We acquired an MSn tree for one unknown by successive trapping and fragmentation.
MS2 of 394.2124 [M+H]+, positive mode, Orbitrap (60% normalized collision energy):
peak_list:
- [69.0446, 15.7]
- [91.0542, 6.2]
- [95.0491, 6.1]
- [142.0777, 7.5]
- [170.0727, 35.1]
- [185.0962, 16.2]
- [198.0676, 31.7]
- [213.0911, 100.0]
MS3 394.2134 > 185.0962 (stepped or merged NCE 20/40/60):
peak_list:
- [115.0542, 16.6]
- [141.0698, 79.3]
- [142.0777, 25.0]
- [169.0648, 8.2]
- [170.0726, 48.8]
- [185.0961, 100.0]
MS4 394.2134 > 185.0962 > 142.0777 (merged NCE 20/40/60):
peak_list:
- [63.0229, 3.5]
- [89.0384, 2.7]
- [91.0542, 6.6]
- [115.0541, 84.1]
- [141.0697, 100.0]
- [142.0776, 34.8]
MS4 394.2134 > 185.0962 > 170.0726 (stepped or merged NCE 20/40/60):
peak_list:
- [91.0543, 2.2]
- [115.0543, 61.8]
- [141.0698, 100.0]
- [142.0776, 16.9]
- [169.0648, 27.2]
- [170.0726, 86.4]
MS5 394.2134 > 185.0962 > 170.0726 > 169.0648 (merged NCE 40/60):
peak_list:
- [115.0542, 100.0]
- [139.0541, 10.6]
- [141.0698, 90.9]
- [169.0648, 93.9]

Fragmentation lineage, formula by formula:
C23H28N3O3+ -(C10H15N3O2)-> C13H13O+ -(C2H3O)-> C11H10+
C23H28N3O3+ -(C10H15N3O2)-> C13H13O+ -(CH3)-> C12H10O+ -(H)-> C12H9O+
{"formula": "C23H27N3O3", "smiles": "COc1ccccc1Oc1ccc(CNC2CC(Cn3ccnc3)CC2O)cc1"}
